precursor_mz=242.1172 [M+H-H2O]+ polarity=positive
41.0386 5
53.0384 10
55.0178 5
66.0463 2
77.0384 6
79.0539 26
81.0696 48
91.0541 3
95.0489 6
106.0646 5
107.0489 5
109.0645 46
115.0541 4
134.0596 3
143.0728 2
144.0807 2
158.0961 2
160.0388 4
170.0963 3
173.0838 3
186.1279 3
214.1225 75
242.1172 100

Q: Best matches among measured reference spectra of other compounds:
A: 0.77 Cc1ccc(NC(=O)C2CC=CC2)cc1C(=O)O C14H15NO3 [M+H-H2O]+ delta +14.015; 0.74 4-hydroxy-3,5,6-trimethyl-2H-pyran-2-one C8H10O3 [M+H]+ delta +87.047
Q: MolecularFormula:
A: C15H17NO3
Q: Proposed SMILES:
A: Cc1ccc(NC(=O)C2C3CCCC32)cc1C(=O)O
Q: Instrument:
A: Orbitrap ID-X, MSn scans merged into one pseudo-MS2
Q: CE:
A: NCE 20/30/40/60 merged
